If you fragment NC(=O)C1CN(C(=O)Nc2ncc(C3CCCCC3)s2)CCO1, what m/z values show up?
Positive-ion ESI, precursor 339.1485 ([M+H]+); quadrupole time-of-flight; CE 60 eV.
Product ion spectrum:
[209.075, 100] (C10H13N2OS+),[166.021, 3] (C7H6N2OS+),[131.082, 3] (C5H11N2O2+),[126.997, 15] (C4H3N2OS+),[97.011, 3],[86.061, 26] (C4H8NO+),[85.971, 6],[79.055, 5]
